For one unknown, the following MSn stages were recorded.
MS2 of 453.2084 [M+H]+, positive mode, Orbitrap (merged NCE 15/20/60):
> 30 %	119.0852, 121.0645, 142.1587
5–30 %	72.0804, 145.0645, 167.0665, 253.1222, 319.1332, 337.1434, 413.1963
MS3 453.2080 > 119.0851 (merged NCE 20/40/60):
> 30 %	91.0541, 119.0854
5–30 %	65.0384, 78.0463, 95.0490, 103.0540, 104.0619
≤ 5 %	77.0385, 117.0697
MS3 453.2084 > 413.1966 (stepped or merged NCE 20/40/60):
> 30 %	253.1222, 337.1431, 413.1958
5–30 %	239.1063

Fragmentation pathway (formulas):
C24H31F2O6+ -(C15H20F2O6)-> C9H11+
C24H31F2O6+ -(F2H2)-> C24H29O6+
Question: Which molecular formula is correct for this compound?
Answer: C24H30F2O6
Question: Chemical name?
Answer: Fluocinolone acetonide
Question: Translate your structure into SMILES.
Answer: CC1(C)OC2CC3C4CC(F)C5=CC(=O)C=CC5(C)C4(F)C(O)CC3(C)C2(C(=O)CO)O1
